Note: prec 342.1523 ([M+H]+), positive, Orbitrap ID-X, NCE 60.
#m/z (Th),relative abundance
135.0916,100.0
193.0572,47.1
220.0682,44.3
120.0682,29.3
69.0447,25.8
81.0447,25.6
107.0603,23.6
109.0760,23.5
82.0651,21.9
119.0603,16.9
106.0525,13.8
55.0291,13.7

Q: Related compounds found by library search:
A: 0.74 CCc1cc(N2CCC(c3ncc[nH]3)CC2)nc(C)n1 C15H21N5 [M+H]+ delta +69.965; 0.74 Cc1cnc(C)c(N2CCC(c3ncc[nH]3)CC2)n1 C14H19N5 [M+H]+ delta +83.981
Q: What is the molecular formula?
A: C18H17F2N5
Q: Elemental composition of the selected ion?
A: C18H18F2N5+
Q: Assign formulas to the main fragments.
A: 220.0682 C11H8F2N3+, 193.0572 C10H7F2N2+, 135.0916 C8H11N2+
Q: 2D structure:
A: c1cc(F)c(-c2ccc(N3CCC(c4ncc[nH]4)CC3)nn2)c(F)c1
